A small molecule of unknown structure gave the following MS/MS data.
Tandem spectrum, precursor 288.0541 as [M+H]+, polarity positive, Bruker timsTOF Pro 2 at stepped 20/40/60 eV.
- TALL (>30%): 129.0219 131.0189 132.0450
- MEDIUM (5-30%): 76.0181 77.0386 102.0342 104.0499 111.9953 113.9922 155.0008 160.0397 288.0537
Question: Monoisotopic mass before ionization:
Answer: 287.0462
Question: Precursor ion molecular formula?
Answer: C14H11ClN3O2+
Question: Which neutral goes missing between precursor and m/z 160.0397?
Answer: C5H5ClN2
Question: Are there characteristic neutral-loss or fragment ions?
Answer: 77.0386 = phenyl
Question: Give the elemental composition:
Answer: C14H10ClN3O2
Question: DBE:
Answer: 11
Question: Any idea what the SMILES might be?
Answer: O=C(Cc1noc2ccccc12)Nc1ccc(Cl)cn1
Question: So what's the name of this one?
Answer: 2-(1,2-benzoxazol-3-yl)-N-(5-chloropyridin-2-yl)acetamide
